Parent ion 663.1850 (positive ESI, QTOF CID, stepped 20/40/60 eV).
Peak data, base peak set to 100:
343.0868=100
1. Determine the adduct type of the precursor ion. [2M+Na]+
2. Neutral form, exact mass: 320.0972
3. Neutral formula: C16H14F2N2O3
